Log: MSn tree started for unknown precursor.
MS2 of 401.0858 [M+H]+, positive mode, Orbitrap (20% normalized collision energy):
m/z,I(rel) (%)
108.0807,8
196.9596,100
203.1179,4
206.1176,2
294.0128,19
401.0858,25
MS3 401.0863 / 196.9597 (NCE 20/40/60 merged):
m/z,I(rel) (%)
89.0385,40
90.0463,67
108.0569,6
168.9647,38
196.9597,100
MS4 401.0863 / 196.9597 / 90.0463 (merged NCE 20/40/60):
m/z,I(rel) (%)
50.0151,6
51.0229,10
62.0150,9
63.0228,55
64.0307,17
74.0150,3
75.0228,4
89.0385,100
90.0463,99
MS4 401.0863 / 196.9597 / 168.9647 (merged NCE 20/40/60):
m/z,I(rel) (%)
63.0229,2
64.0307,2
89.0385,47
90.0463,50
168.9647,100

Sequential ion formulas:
C20H22BrN2O2+, minus C12H16N2O gives C8H6BrO+, minus CBrO gives C7H6+
C20H22BrN2O2+, minus C12H16N2O gives C8H6BrO+, minus CO gives C7H6Br+
Question: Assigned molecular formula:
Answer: C20H21BrN2O2
Question: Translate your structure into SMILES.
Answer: Cc1ccc(Br)c(C(=O)N2CCC(C(=O)N(C)c3ccccc3)C2)c1
